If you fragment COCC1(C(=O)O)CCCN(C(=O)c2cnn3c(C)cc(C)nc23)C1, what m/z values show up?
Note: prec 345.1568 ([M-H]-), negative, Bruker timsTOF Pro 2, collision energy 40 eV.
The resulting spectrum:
LARGE [> 30 %]: [146.072 [C8H8N3-], 269.142 [C15H17N4O-]]
MEDIUM [5–30 %]: [129.045 [C8H5N2-], 145.065, 172.052 [C9H6N3O-], 201.076 [C10H9N4O-], 271.156 [C15H19N4O-], 301.167 [C16H21N4O2-]]
CCS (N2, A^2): 187.9
